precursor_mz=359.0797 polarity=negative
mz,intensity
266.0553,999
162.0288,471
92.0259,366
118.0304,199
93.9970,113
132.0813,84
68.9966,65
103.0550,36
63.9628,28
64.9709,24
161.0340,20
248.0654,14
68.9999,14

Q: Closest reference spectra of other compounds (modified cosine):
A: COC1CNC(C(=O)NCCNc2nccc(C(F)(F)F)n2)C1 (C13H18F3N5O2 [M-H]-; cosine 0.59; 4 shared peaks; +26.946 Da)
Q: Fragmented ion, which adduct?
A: [M-H]-
Q: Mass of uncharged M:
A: 360.0868
Q: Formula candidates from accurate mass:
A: C14H15F3N4O2S (+0.5 ppm), C11H23Cl2N4O3P (-4.2 ppm), C14H24ClF2O2PS (-6.0 ppm); 125 CHNOPSFCl formulas within 10 ppm
Q: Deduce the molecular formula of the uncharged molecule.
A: C14H15F3N4O2S
Q: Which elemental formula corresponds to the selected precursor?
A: C14H14F3N4O2S-
Q: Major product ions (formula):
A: 162.0288 C5H3F3N3-, 93.9970 CH4NO2S-, 92.0259 C4H2N3-
Q: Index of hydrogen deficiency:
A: 8
Q: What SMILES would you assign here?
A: CNS(=O)(=O)c1ccc(C(C)Nc2nccc(C(F)(F)F)n2)cc1
Q: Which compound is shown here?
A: N-methyl-4-(1-{[4-(trifluoromethyl)pyrimidin-2-yl]amino}ethyl)benzene-1-sulfonamide
Q: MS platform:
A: Bruker timsTOF Pro 2
Q: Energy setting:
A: 60 eV
Q: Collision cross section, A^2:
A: 189.3
